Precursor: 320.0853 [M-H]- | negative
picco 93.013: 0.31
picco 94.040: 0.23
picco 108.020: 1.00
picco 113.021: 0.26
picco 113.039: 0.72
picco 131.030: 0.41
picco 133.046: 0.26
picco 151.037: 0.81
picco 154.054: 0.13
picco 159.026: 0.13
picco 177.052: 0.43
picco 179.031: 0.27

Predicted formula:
C15H13F2N3O3
Annotated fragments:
151.037 C9H5F2-; 133.046 C9H6F-; 131.030 C9H4F-; 113.039 C9H5-; 113.021 C6H3F2-; 108.020 C4H2N3O-; 94.040 C4H4N3-; 93.013 C6H2F-
functional_groups:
carboxylic acid; amide; benzene ring; pyrazole; aryl fluoride
Enter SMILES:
O=C(O)Cn1cc(NC(=O)C2CC2c2ccc(F)c(F)c2)cn1
Instrument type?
Bruker timsTOF Pro 2
Which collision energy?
60 eV
CCS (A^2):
180.3
